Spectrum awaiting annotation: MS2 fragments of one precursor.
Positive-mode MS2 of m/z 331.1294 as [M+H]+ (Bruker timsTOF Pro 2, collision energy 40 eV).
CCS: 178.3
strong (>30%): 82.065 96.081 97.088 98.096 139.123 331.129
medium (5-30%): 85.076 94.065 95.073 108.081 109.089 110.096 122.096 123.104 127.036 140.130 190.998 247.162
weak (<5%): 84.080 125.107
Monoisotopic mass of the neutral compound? 330.1214
Parent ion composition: C15H21F2N2O2S+
Which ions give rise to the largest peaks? 98.096 C6H12N+, 96.081 C6H10N+, 82.065 C5H8N+
Any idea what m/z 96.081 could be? C6H10N+
Determine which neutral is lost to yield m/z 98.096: C9H9F2NO2S
Anyone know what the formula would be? C15H20F2N2O2S
Count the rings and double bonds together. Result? 6
Please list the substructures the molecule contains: tertiary amine; sulfonamide; benzene ring; pyrrolidine
Give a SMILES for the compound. CN1CCC2(CCN(S(=O)(=O)c3ccc(C(F)F)cc3)C2)C1
Library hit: 2-[4-(difluoromethyl)benzenesulfonyl]-7-methyl-2,7-diazaspiro[4.4]nonane
